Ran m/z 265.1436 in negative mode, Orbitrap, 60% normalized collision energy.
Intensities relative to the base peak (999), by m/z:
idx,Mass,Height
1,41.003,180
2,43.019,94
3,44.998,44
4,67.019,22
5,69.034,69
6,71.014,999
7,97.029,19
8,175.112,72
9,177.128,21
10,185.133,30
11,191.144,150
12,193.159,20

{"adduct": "[M-H]-", "formula": "C15H22O4", "name": "1,9b-dihydroxy-6,6,9a-trimethyl-1,5,5a,7,8,9-hexahydrobenzo[e][2]benzofuran-3-one", "smiles": "CC1(C)CCCC2(C)C1CC=C1C(=O)OC(O)C12O", "reported_from": "Warburgia ugandensis"}
